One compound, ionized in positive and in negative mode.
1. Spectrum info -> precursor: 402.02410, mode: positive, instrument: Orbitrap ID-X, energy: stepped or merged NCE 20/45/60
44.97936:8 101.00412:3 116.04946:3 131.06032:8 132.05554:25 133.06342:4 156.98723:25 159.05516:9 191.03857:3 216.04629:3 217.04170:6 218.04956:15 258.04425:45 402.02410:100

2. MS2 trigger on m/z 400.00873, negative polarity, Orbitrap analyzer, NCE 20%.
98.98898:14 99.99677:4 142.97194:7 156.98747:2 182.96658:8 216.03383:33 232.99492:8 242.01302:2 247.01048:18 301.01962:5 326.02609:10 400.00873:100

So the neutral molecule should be 401.0168 from 402.02410 as [M+H]+; 401.0160 from 400.00873 as [M-H]-.
1. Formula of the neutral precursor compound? C17H12ClN5OS2
2. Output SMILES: O=C(CSc1ccc(Cl)cc1)Nc1ccc(-c2nn3cnnc3s2)cc1
3. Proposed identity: 2-[(4-chlorophenyl)sulfanyl]-N-(4-[1,2,4]triazolo[3,4-b][1,3,4]thiadiazol-6-ylphenyl)acetamide
